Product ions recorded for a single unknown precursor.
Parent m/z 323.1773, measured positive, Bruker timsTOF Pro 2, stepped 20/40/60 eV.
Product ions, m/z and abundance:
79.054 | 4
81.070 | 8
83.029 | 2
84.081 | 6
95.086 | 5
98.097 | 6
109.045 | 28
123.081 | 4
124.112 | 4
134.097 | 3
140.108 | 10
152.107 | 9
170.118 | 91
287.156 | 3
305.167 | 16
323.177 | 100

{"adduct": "[M+H]+", "formula": "C17H23FN2O3", "smiles": "O=C(O)CCC1CCCCN1CC(=O)NCc1ccc(F)cc1"}
